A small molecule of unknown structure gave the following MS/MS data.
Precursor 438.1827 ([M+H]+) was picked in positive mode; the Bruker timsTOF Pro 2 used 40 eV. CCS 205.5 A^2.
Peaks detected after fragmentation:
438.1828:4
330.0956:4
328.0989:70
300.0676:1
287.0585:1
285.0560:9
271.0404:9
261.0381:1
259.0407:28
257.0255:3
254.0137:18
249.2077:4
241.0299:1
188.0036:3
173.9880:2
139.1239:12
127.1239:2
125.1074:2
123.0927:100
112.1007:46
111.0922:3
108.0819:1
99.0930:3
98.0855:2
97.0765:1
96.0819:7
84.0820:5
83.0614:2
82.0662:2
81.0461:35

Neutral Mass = 437.1749
Precursor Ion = C21H30Cl2N5O+
Formula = C21H29Cl2N5O
Smiles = CC(C(=O)Nc1cc(Cl)ccc1Cl)N1CCCN(Cc2nccn2C(C)C)CC1
Name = N-(2,5-dichlorophenyl)-2-(4-{[1-(propan-2-yl)-1H-imidazol-2-yl]methyl}-1,4-diazepan-1-yl)propanamide
